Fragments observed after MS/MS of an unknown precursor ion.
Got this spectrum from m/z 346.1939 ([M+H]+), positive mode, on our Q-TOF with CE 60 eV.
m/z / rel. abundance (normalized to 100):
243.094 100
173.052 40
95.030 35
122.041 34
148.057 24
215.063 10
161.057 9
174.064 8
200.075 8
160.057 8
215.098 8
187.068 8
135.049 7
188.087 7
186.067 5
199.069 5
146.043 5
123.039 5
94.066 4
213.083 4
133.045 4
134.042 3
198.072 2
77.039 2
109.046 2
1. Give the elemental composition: C19H24FN3O2
2. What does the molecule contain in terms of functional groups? amide, alcohol, benzene ring, pyrazole, aryl fluoride
3. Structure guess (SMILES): c1(-n2nc(C(=O)NCC(O)CCC)c3c2CCCC3)ccc(F)cc1
